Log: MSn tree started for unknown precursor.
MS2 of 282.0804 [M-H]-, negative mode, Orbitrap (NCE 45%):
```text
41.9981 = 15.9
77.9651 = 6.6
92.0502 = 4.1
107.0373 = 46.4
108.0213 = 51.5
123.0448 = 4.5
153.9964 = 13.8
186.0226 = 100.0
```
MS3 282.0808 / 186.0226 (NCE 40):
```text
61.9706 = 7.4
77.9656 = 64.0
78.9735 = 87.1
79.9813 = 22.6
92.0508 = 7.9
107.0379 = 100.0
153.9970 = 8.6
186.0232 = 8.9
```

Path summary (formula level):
C13H16NO4S-, minus C6H8O gives C7H8NO3S-
1. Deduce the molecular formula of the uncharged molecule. C13H17NO4S
2. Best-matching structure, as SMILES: COc1ccccc1S(=O)(=O)NC(=O)C1CC1(C)C
